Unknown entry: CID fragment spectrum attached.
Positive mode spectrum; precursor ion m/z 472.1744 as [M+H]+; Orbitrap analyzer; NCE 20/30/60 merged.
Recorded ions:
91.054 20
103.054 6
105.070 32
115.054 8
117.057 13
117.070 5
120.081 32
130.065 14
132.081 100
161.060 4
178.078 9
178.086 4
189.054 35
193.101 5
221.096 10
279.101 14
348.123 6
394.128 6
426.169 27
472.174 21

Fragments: 189.054 C11H9O3+, 132.081 C9H10N+, 105.070 C8H9+
Formula: C28H25NO6
Rdbe: 17
Groups: carboxylic acid, amide, benzene ring
Smiles: Cc1c(Cc2ccccc2)c(=O)oc2cc(OCC(=O)NC(Cc3ccccc3)C(=O)O)ccc12
